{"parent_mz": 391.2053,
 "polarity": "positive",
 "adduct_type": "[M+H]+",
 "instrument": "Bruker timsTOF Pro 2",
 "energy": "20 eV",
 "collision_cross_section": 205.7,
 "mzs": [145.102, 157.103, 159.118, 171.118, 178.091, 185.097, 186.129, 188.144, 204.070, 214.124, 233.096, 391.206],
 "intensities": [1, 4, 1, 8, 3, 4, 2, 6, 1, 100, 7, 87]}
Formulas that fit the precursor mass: C21H30N2O3S (+0.8 ppm), C16H33F3N2OS2 (-1.6 ppm), C18H32Cl2N4O (+6.9 ppm); 82 CHNOPSFCl formulas within 10 ppm
Formula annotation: C21H30N2O3S
Give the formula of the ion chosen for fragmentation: C21H31N2O3S+
Deduced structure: CCc1ccc(C2=CCN(C(=O)NC3CCC(S(C)(=O)=O)CC3)CC2)cc1
Which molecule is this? 4-(4-ethylphenyl)-N-(4-methanesulfonylcyclohexyl)-1,2,3,6-tetrahydropyridine-1-carboxamide
